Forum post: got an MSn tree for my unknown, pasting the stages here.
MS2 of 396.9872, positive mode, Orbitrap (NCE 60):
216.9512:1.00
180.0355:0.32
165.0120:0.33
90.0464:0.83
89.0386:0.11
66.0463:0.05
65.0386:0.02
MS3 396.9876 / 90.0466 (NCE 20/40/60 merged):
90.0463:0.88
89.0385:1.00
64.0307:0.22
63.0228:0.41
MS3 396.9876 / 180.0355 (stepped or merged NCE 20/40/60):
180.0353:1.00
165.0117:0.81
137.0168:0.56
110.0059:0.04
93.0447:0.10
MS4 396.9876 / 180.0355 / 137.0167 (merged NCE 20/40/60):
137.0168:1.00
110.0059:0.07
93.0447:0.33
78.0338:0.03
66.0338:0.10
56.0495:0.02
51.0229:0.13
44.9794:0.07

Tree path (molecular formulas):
C15H14IN2OS+, minus C8H8IN2OS gives C7H6+
C15H14IN2OS+, minus C7H6I gives C8H8N2OS+, minus C2H3O gives C6H5N2S+
- Precursor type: [M+H]+
- Best-fit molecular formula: C15H13IN2OS
- What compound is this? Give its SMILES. COc1ccc2nc(SCc3cccc(I)c3)[nH]c2c1
- Give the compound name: 2-{[(3-IODOPHENYL)METHYL]SULFANYL}-5-METHOXY-1H-1,3-BENZODIAZOLE
